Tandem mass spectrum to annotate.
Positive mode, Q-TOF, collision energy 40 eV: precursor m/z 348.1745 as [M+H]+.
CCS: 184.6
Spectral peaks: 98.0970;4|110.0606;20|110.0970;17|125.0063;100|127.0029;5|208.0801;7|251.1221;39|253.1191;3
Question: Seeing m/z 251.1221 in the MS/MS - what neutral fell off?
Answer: C5H7NO
Question: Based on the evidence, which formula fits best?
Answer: C18H25N3O2S
Question: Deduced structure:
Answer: Cc1ccsc1C(=O)NCC1CCN(Cc2nc(C)c(C)o2)CC1
